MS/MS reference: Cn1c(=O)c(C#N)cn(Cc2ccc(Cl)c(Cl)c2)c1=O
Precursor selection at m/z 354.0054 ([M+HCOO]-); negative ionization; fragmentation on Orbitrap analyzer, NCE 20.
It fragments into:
# 质荷比	相对强度 %	归属
44.9976	100
52.0187	5
109.0401	39	C5H5N2O-
250.9777	8	C11H5Cl2N2O-
252.9933	17	C11H7Cl2N2O-
307.9994	8	C13H8Cl2N3O2-
310.0149	37	C13H10Cl2N3O2-
